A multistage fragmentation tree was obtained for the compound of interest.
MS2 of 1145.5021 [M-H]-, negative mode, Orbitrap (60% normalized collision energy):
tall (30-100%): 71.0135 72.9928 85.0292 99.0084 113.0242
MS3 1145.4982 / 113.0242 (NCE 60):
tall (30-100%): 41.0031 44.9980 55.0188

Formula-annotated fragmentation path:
C54H81O26-, minus C49H76O23 gives C5H5O3-
Molecular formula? C54H82O26. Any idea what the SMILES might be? CC1(C(=O)O)CCC2(C)CCC3(C)C(=CCC4C5(C)CCC(OC6OC(C(=O)O)C(O)C(O)C6OC6OC(C(=O)O)C(O)C(O)C6OC6OC(C(=O)O)C(O)C(O)C6OC6OC(C)C(O)C(O)C6O)C(C)(CO)C5CCC43C)C2C1.
